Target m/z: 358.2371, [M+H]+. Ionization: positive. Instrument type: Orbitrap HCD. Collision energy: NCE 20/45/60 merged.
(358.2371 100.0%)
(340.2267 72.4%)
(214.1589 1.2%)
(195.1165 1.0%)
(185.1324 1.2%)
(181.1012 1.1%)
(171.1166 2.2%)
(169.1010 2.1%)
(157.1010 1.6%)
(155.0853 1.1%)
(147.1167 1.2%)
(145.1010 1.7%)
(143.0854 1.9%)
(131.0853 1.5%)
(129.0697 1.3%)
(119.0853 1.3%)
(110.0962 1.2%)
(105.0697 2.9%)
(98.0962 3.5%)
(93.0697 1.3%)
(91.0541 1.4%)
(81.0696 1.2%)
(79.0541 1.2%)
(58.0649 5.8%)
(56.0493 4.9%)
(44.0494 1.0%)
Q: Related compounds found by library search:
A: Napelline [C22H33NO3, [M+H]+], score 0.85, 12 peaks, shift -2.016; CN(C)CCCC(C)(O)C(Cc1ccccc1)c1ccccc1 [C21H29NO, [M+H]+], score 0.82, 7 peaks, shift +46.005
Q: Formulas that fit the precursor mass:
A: C22H31NO3 (-1.6 ppm), C13H33FN5O3P (-1.9 ppm), C17H31F4NO2 (+2.0 ppm), C15H28FN7O2 (+2.7 ppm); 12 CHNOPSFCl formulas within 5 ppm
Q: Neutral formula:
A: C22H31NO3
Q: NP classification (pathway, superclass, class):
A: Terpenoids / Diterpenoids
Q: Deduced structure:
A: C12CC3C4N(CC)CC1(C)CCC(O)C42C1CC(=O)C2CC31C(O)C2=C
Q: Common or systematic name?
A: Songorine
Q: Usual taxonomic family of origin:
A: Ranunculaceae
